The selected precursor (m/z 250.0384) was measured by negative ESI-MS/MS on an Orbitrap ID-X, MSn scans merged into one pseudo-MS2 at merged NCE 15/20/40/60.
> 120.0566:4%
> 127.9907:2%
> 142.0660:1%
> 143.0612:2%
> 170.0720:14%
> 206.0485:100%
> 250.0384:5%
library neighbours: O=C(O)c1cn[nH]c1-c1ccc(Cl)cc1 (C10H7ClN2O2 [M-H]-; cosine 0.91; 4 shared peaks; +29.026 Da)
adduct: [M-H]-
formula: C11H10ClN3O2
groups: carboxylic acid, pyridine, pyrazole, aryl chloride
smiles: Cc1cc(C)n(-c2ccc(Cl)c(C(=O)O)n2)n1
